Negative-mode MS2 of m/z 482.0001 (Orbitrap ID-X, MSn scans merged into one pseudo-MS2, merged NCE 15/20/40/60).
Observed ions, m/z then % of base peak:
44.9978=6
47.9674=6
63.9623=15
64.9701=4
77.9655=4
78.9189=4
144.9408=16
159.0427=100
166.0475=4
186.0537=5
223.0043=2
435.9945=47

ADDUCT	[M+HCOO]-
FORMULA	C15H15BrF3N3O2S
PRECURSOR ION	C16H16BrF3N3O4S-
RDBE	8
GROUPS	sulfonamide; benzene ring; pyrazole; trifluoromethyl; aryl bromide
SMILES	c1cc(C(F)(F)F)ccc1CS(=O)(=O)N1CC(Cn2cc(Br)cn2)C1
